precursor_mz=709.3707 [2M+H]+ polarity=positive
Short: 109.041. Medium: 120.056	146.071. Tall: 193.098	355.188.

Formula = C18H22N6O2
Fragments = 355.188 C18H23N6O2+, 193.098 C10H13N2O2+, 146.071 C8H8N3+, 120.056 C6H6N3+, 109.041 C5H5N2O+
Smiles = Cc1c(C(=O)NC(C)c2nnc3ccccn23)cnn1C1CCOCC1
Name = 5-methyl-1-(oxan-4-yl)-N-(1-{[1,2,4]triazolo[4,3-a]pyridin-3-yl}ethyl)-1H-pyrazole-4-carboxamide
Instrument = Bruker timsTOF Pro 2
Collision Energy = stepped 20/40/60 eV
Ccs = 269.9
